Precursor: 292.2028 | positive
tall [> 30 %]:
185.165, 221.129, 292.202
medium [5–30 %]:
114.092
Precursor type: [M+H]+
Exact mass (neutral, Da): 291.1947
Formula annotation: C16H25N3O2
Peak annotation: 221.129 C12H17N2O2+, 185.165 C10H21N2O+, 114.092 C6H12NO+
Any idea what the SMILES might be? COC1CC(CN2CCCC2)N(C(=O)c2[nH]ccc2C)C1
Which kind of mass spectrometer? Bruker timsTOF Pro 2
Which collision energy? 20 eV
Collision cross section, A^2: 170.9
